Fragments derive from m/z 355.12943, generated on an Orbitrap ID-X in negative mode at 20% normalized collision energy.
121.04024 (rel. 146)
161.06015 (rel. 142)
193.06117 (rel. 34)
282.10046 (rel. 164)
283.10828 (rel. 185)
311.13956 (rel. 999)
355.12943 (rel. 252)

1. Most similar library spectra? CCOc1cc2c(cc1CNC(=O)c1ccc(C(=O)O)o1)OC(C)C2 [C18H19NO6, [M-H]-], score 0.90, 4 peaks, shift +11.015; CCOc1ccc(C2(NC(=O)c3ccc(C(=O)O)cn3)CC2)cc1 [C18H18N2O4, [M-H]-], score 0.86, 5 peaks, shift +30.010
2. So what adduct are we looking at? [M-H]-
3. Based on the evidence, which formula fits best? C19H20N2O5
4. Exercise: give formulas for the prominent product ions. 311.13956 C18H19N2O3-, 283.10828 C16H15N2O3-, 282.10046 C16H14N2O3-, 161.06015 C10H9O2-, 121.04024 C6H5N2O-
5. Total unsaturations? 11
6. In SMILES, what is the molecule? CCOc1cc2c(cc1CNC(=O)c1cccc(C(=O)O)n1)OC(C)C2
